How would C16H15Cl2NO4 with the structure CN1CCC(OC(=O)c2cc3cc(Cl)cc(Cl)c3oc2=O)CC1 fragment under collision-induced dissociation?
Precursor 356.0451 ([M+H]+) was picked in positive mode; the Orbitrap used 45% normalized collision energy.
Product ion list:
mz,intensity
356.0450,9
98.0959,100
70.0646,15
55.0538,7
44.0492,49
